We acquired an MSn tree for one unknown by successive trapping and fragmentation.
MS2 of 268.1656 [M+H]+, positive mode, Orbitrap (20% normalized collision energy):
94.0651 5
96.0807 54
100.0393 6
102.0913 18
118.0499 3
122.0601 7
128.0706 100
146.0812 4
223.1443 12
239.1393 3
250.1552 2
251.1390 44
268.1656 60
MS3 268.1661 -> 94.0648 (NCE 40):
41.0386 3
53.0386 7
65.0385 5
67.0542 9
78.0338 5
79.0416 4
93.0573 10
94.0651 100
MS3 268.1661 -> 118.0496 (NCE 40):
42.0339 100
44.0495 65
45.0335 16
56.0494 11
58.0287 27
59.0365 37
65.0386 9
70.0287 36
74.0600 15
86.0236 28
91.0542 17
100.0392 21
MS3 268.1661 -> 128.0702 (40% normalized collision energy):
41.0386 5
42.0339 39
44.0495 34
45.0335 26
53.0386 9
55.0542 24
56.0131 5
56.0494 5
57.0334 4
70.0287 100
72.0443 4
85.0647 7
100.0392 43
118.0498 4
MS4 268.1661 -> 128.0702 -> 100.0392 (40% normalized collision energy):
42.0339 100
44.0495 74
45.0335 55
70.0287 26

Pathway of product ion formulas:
C13H22N3O3+ -(C7H14N2O3)-> C6H8N+
C13H22N3O3+ -(C7H12N2O)-> C6H10NO2+ -(C2H4)-> C4H6NO2+
FORMULA	C13H21N3O3
SMILES	COC1CCN(C(=O)C(=O)N2CC(N)C3(CC3)C2)C1
NAME	1-{7-amino-5-azaspiro[2.4]heptan-5-yl}-2-[(3R)-3-methoxypyrrolidin-1-yl]ethane-1,2-dione
